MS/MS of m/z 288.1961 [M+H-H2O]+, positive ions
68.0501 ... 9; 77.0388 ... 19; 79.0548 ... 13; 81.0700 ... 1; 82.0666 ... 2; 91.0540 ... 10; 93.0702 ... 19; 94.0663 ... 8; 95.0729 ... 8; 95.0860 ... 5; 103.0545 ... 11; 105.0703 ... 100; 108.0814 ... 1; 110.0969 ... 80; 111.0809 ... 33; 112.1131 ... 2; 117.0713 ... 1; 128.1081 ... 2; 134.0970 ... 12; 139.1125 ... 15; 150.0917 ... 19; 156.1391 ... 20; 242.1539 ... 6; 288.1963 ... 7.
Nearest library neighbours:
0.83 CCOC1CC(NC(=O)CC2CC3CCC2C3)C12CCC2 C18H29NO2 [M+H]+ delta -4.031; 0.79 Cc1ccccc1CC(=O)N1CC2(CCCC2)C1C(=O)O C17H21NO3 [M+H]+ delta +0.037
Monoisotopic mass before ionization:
305.1991
Which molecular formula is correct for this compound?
C18H27NO3
What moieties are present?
amide, alcohol, benzene ring
Compound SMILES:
CCOC1CC(O)(CNC(=O)C(C)c2ccccc2)C1(C)C
MS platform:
Bruker timsTOF Pro 2
Collision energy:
stepped 20/40/60 eV
CCS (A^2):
167.7
